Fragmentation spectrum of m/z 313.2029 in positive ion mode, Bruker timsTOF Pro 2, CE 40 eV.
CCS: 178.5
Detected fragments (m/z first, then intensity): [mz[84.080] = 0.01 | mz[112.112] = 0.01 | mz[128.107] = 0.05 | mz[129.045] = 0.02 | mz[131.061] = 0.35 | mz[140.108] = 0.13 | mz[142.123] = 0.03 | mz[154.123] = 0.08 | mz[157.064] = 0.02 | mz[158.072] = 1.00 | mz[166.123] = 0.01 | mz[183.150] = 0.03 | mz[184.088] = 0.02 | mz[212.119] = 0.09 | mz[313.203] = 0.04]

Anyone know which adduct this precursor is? [M+H]+. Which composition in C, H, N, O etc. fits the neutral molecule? C18H24N4O. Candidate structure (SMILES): CC1CN(C2CCN(c3ncnc4ccccc34)CC2)CCO1.
